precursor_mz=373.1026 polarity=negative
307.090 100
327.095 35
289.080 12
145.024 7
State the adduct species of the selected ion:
[M+HCOO]-
Which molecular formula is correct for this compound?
C15H15F3N2O3
Formula, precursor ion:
C16H16F3N2O5-
Q: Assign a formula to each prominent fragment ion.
327.095 C15H14F3N2O3-; 307.090 C15H13F2N2O3-; 289.080 C12H12F3N2O3-
Determine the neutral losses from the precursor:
CH2O2 (formic acid from the adduct) to 327.095
Which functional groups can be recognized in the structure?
amide; imide; benzene ring; aryl fluoride
Can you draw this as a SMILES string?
O=C(NCCN1C(=O)CCCC1=O)c1cccc(C(F)F)c1F
MS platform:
Bruker timsTOF Pro 2
CE:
20 eV
Collision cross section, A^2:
177.3
